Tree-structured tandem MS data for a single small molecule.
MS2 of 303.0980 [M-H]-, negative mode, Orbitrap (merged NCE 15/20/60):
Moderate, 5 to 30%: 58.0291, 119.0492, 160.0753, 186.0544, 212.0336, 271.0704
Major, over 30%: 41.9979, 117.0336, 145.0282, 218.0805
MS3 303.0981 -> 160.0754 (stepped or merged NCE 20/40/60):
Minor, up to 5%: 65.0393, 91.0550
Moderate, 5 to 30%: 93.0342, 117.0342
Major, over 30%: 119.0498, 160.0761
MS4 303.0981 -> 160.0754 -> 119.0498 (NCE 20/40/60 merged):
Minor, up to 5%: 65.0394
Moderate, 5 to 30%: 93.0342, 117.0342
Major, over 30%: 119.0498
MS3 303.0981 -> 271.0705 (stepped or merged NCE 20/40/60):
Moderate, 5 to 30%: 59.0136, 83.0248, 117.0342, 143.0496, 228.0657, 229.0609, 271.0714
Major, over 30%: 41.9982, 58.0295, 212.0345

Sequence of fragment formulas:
C15H15N2O5- -(CH4O)-> C14H11N2O4-
{"formula": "C15H16N2O5", "smiles": "O=C(C)N1C(=O)NC2(C)Oc3ccccc3C1C2C(=O)OC", "name": "(Chimeric precursor selection)"}
